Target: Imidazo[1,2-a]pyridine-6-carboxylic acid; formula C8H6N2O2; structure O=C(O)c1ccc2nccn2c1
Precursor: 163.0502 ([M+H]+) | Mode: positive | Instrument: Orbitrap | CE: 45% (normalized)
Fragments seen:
+++ >30%: m/z 135.0551 [C7H7N2O+] / 117.0445 [C7H5N2+] / 163.0502 [C8H7N2O2+] / 119.0601 [C7H7N2+]
++ 5-30%: m/z 96.0441 / 78.0335
+ <5%: m/z 118.0523 [C7H6N2+]
